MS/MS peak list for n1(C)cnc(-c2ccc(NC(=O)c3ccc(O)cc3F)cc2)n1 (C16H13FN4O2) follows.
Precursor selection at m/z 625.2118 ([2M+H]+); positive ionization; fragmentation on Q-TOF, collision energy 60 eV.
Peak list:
strong (>30%): 175.0985 313.1092 [C16H14FN4O2+]
medium (5-30%): 139.0185 [C7H4FO2+]
weak (<5%): 176.0814
Ion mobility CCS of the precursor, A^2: 254.2
